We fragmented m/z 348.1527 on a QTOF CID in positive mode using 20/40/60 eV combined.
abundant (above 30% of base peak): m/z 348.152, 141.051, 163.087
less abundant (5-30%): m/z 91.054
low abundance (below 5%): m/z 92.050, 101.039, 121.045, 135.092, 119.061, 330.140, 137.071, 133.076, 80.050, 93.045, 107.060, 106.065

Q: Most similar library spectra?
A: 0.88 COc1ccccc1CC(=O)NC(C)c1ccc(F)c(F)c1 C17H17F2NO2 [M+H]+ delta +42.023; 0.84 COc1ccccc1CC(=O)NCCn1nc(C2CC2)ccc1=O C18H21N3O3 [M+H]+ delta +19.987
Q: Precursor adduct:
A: [M+H]+
Q: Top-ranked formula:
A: C18H19F2N3O2
Q: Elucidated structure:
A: c1cc(C(F)F)ccc1CNC(=O)c1cc(N2CCOCC2)ccn1
